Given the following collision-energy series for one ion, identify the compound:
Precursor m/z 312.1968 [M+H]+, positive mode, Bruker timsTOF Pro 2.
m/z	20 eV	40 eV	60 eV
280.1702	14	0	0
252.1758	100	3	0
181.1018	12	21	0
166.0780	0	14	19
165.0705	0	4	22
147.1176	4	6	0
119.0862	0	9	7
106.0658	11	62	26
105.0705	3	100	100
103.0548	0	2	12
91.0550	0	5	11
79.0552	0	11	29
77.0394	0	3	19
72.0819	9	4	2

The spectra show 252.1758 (C18H22N+) as the strongest signal at low energy, with 105.0705 (C8H9+) taking its place at high energy.
{"fragments": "280.1702 C19H22NO+, 252.1758 C18H22N+, 106.0658 C7H8N+, 105.0705 C8H9+, 103.0548 C8H7+, 91.0550 C7H7+, 79.0552 C6H7+, 77.0394 C6H5+", "formula": "C20H25NO2", "smiles": "COC(C(=O)NCC(C)(C)c1cccc(C)c1)c1ccccc1"}
